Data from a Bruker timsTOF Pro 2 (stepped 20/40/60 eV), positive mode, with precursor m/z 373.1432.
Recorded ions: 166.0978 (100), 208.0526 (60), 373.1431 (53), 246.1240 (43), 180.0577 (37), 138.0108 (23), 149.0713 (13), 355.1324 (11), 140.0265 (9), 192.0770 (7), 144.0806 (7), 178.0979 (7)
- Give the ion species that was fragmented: [M+H]+
- What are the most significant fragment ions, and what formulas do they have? 246.1240 C13H16N3O2+, 208.0526 C11H11ClNO+, 166.0978 C8H12N3O+
- Which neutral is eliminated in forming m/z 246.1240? C6H6ClN
- Chemical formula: C19H21ClN4O2
- How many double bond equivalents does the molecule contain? 11
- Compound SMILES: CN(C)C(=O)c1ccnc(NC(=O)C2CCN(c3ccccc3Cl)C2)c1
